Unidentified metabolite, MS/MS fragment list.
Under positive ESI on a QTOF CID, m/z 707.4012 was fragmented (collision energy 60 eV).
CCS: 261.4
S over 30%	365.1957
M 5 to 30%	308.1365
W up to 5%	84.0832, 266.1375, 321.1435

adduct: [2M+Na]+
formula: C19H26N4O2
smiles: Cc1ccccc1CC(=O)N1CCCCC1c1nnc(CN(C)C)o1
